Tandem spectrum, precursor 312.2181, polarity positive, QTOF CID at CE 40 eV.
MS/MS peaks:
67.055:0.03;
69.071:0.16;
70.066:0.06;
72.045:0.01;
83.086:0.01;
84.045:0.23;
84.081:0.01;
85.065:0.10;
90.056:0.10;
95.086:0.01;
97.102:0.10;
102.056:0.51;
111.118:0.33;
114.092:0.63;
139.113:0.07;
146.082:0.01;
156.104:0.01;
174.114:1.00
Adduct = [M+H]+
Neutral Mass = 311.2097
Precursor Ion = C17H30NO4+
Fragments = 174.114 C8H16NO3+, 114.092 C6H12NO+, 111.118 C8H15+, 102.056 C4H8NO2+, 84.045 C4H6NO+
Formula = C17H29NO4
Rdbe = 4
Groups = carboxylic acid; amide
Smiles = C1CCCCC(CC(=O)N(CCC(=O)O)C2CCOCC2)C1
